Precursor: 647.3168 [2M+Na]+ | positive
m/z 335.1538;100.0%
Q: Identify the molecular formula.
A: C19H21FN2O
Q: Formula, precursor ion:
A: C38H42F2N4NaO2+
Q: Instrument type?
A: Bruker timsTOF Pro 2
Q: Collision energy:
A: 40 eV
Q: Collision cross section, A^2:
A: 252.5
